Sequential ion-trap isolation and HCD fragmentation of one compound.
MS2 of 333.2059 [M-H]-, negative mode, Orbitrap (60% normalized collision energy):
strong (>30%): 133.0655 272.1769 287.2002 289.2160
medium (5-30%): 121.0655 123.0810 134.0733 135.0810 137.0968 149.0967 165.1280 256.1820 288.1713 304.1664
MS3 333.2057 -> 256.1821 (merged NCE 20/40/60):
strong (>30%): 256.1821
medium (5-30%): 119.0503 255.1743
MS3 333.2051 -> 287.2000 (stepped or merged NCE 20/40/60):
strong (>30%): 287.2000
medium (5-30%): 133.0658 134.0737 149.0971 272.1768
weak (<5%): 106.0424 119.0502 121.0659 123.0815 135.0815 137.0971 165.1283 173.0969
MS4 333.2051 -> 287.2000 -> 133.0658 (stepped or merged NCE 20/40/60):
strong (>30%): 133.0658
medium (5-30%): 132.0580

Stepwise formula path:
C20H29O4- -(C2H5O3)-> C18H24O-
C20H29O4- -(CH2O2)-> C19H27O2- -(C10H18O)-> C9H9O-
formula: C20H30O4
class: Organoheterocyclic compounds > Naphthofurans
smiles: CC1C2=CC(=O)OC2(O)CC2C1CCC1C(C)(C)CCC(O)C21C
